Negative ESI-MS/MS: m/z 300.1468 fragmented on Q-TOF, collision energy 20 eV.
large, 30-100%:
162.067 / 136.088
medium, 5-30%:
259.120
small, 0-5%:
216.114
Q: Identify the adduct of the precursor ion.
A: [M-H]-
Q: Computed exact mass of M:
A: 301.1539
Q: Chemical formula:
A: C15H19N5O2
Q: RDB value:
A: 9
Q: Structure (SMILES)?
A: Cc1noc(C2CC2)c1NC(=O)Nc1cc(C2CC2C)n[nH]1
